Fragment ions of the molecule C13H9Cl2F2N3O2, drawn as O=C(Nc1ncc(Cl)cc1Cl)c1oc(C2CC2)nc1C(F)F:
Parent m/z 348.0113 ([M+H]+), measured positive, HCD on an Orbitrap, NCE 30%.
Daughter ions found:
(158.0411, 35%) C7H6F2NO+
(160.0568, 93%) C7H8F2NO+
(188.9616, 44%) C6H3Cl2N2O+
(252.0088, 8%) C11H8Cl2N3+
(298.0143, 100%) C12H10Cl2N3O2+
(307.9987, 6%) C13H8Cl2N3O2+
(328.0047, 10%) C13H9Cl2FN3O2+
(348.0106, 8%) C13H10Cl2F2N3O2+
